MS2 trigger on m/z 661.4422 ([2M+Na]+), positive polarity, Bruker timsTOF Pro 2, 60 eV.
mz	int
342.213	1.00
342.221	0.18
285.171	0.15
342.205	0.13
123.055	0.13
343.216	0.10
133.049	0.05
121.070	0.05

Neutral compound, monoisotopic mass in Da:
319.2260
Which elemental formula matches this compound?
C18H29N3O2
Which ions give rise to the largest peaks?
123.055 C6H7N2O+
Structure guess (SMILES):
Cc1nn(C(C)(C)C)c(C)c1C(=O)N1CCOC2CCCCC21
